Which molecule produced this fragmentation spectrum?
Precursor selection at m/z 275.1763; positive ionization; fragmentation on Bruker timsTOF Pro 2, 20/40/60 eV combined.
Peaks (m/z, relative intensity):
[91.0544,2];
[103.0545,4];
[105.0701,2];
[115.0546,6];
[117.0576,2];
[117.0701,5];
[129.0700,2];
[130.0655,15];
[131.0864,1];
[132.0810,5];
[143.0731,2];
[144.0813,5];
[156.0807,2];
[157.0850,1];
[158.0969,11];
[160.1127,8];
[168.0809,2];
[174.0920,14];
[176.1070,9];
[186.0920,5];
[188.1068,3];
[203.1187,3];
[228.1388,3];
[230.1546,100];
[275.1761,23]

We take [M+H]+, so the intact neutral weighs 275.1763 - 1.0073 = 274.1690 Da.
Searched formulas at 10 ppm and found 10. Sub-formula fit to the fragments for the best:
C9H22N8S +0.8 ppm, 2%
C16H22N2O2 +3.3 ppm, 98%
C11H23ClN6 +6.4 ppm, 11%
C9H19FN8O +8.9 ppm, 34%
C11H20F2N6 -9.9 ppm, 5%
Fragment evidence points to C16H22N2O2; deviation +3.3 ppm, 7 rings plus double bonds.
Explained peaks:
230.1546 C15H20NO+, loss of formamide (or NH3 + CO) (CH3NO)
186.0920 C12H12NO+, loss of C4H11NO
176.1070 C11H14NO+, loss of C5H9NO
174.0920 C11H12NO+, loss of C5H11NO
160.1127 C11H14N+, loss of C5H9NO2
158.0969 C11H12N+, loss of C5H11NO2
132.0810 C9H10N+, loss of C7H13NO2
130.0655 C9H8N+, loss of C7H15NO2
115.0546 C9H7+, loss of C7H16N2O2
Structural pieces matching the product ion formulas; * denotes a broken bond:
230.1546 *C1Cc2ccccc2CN1CCOC1CCC1
186.0920 *CCN1Cc2ccccc2CC1C(*)=O
176.1070 *OCCN1Cc2ccccc2CC1*
160.1127 *CCN1Cc2ccccc2CC1*
Output: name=(3S)-2-(2-cyclobutoxyethyl)-1,2,3,4-tetrahydroisoquinoline-3-carboxamide; formula=C16H22N2O2; smiles=NC(=O)C1Cc2ccccc2CN1CCOC1CCC1
